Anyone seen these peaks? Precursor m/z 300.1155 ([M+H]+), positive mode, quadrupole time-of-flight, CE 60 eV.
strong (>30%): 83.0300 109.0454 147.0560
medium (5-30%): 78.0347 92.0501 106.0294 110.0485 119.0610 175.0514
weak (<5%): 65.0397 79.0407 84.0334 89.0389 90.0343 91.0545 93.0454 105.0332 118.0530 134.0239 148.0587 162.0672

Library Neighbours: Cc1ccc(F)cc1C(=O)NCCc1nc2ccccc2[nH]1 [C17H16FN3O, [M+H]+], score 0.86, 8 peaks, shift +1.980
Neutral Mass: 299.1070
Candidate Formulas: C10H20Cl2FN5 (+0.8 ppm), C8H16ClF2N7O (+3.1 ppm), C16H17N3OS (-3.4 ppm), C16H14FN3O2 (+4.1 ppm); 33 CHNOPSFCl formulas within 10 ppm
Formula: C16H14FN3O2
Rdbe: 11
Smiles: Cn1cc(C(=O)NCc2cccc(F)c2)c(-c2ccoc2)n1
